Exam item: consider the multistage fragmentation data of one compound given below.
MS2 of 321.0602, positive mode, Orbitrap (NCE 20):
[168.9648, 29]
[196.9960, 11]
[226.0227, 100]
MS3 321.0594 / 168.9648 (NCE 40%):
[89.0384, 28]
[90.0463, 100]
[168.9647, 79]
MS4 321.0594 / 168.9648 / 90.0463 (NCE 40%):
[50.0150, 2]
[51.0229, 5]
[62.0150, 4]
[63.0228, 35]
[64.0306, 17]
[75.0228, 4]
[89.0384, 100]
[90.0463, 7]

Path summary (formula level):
C15H18BrN2O+, minus C8H12N2O gives C7H6Br+, minus Br gives C7H6+
Adduct	[M+H]+
Formula	C15H17BrN2O
Smiles	CC(CNCc1ccc(Br)cc1)Oc1ccccn1
